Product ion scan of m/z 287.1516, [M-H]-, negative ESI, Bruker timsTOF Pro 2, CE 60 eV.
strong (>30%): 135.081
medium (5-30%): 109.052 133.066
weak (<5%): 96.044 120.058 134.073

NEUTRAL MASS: 288.1586
FRAGMENTS: 135.081 C9H11O-, 133.066 C9H9O-, 109.052 C4H5N4-
FORMULA: C15H20N4O2
RDBE: 8
SMILES: c1(C)cc(C)cc(C)c1OCC(=O)Nc1nc(C)nn1C
